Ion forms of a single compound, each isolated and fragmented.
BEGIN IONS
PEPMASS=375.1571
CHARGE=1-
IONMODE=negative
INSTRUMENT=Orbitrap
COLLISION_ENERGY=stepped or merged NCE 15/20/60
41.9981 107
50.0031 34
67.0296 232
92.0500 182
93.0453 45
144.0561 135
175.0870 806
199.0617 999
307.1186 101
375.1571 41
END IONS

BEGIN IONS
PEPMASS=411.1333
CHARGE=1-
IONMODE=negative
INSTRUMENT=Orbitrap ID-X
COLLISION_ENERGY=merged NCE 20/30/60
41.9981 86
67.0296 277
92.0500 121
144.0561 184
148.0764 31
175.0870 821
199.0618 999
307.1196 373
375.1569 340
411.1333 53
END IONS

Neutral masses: 376.1644 from 375.1571 as [M-H]-, 376.1639 from 411.1333 as [M+Cl]-.
Provide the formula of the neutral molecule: C20H20N6O2
Major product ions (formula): from the [M-H]- precursor, 199.0617 C10H7N4O-, 175.0870 C10H11N2O-, 144.0561 C8H6N3-, 92.0500 C6H6N-, 67.0296 C3H3N2-
Annotated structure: n1cccc(CNC(=O)Nc2cccc(C(=O)NC3CC3)c2)c1-n1ccnc1
